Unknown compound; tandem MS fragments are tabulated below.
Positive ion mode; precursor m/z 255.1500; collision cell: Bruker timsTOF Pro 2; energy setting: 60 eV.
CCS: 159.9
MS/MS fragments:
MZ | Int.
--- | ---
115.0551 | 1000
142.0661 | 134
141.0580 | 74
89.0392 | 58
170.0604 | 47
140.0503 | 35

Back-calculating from [M+H]+, 255.1500 - 1.0073 yields a neutral mass of 254.1427 Da.
13 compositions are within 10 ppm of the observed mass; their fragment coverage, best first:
C16H18N2O +3.2 ppm, 100%
C9H15FN8 +9.3 ppm, 96%
C6H16F2N8O +4.8 ppm, 95%
Highest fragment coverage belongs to C16H18N2O, which deviates by +3.2 ppm and has RDBE 9.
What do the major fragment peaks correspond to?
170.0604 C11H8NO+, loss of C5H11N
142.0661 C10H8N+, loss of C6H11NO
141.0580 C10H7N+, loss of C6H12NO
140.0503 C10H6N+, loss of C6H13NO
Everything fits CCC1CN(C(=O)c2c[nH]cc2-c2ccccc2)C1, a C16H18N2O molecule.
Caveat: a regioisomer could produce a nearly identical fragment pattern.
